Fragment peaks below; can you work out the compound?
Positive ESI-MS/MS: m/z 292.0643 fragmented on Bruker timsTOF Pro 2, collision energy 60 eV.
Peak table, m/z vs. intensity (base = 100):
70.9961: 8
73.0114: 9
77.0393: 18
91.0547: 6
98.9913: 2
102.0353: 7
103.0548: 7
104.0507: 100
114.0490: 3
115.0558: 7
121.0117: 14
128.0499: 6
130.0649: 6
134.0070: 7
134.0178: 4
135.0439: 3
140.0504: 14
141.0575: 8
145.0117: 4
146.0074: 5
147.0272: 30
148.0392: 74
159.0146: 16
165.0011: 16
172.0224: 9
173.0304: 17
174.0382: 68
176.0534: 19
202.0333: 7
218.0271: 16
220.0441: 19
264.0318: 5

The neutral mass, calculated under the [M+H]+ assumption, is 292.0643 - 1.0073 = 291.0570 Da.
Got 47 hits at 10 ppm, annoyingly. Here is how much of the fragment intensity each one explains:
C12H7F2N5O2 +0.8 ppm, 88%
C14H13NO4S +1.7 ppm, 99%
C8H14N5O3PS +5.2 ppm, 98%
C12H10FN5OS -6.8 ppm, 99%
Parsimony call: C14H13NO4S (+1.7 ppm, RDBE 9) beats C12H10FN5OS, which covers the fragments equally but needs more heteroatom kinds.
Identify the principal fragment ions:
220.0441 C11H10NO2S+, loss of C3H4O2
176.0534 C10H10NS+, loss of C4H4O4
174.0382 C10H8NS+, loss of C4H6O4
173.0304 C10H7NS+, loss of C4H7O4
77.0393 C6H5+, loss of C8H9NO4S; phenyl
Fragment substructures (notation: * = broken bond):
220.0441 *c1sc(-c2cccc(C(=O)O)c2)nc1C
176.0534 *c1cccc(-c2nc(C)c(*)s2)c1
174.0382 *c1cccc(-c2nc(C)c(*)s2)c1
173.0304 *c1cccc(-c2nc(C)c(*)s2)c1
On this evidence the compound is 3-[5-(ethoxycarbonyl)-4-methyl-1,3-thiazol-2-yl]benzoic acid (C14H13NO4S), SMILES c1ccc(-c2nc(C)c(C(=O)OCC)s2)cc1C(=O)O.
